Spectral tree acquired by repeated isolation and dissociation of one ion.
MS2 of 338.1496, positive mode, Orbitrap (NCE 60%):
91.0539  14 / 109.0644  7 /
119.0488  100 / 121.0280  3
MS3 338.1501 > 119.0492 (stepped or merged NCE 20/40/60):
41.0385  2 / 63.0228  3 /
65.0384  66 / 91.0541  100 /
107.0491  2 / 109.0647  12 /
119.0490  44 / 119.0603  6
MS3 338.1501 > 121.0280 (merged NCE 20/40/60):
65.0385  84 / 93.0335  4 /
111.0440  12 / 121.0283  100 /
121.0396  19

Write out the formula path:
C19H20N3O3+ -(C11H13N3O2)-> C8H7O+
Adduct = [M+H]+
Formula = C19H19N3O3
Smiles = Cc1ccccc1C(=O)Nc1ccc(C(=O)NNC(=O)C2CC2)cc1
